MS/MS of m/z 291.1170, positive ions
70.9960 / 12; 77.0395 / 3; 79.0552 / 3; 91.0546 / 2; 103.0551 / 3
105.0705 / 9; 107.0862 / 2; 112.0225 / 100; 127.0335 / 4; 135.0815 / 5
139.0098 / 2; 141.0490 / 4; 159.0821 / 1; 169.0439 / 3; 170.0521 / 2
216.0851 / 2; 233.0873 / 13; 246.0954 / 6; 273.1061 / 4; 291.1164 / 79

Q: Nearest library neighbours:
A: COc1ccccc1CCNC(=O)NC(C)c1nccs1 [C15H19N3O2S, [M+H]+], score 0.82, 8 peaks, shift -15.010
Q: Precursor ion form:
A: [M+H]+
Q: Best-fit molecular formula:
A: C15H18N2O2S
Q: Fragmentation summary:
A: 273.1061 C15H17N2OS+; 135.0815 C9H11O+; 127.0335 C5H7N2S+; 112.0225 C5H6NS+; 105.0705 C8H9+
Q: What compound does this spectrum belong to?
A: 2-(3,4-dimethylphenoxy)-N-[(2-methyl-1,3-thiazol-4-yl)methyl]acetamide
Q: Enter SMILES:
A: Cc1nc(CNC(=O)COc2ccc(C)c(C)c2)cs1
Q: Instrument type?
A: Bruker timsTOF Pro 2
Q: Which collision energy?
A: stepped 20/40/60 eV
Q: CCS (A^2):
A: 174.8
